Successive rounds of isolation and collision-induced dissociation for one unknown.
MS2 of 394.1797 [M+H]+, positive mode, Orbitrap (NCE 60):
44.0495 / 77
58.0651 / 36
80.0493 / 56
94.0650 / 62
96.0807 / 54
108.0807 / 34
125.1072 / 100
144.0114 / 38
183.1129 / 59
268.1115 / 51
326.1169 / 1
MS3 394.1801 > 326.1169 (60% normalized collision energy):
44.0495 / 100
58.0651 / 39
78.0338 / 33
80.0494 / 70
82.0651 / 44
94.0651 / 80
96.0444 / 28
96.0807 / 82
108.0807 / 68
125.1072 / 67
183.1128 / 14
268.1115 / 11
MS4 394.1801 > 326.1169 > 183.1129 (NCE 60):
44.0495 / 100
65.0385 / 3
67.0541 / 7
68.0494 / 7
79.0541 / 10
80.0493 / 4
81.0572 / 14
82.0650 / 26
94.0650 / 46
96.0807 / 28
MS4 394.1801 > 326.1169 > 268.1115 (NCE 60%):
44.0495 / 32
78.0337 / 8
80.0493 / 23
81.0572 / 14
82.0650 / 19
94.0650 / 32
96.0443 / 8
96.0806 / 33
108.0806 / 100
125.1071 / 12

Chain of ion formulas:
C19H28N3O4S+ -(C5H8)-> C14H20N3O4S+ -(C5H5NO2S)-> C9H15N2O2+
C19H28N3O4S+ -(C5H8)-> C14H20N3O4S+ -(C2H2O2)-> C12H18N3O2S+
{"formula": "C19H27N3O4S", "smiles": "CC12CN(C(=O)COC3CCCC3)CC1CN(S(=O)(=O)c1cccnc1)C2"}
